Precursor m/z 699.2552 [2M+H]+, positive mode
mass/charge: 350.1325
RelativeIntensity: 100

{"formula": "C17H17F2N3O3", "instrument": "Bruker timsTOF Pro 2", "collision_energy": "20 eV", "ccs": "251.0"}
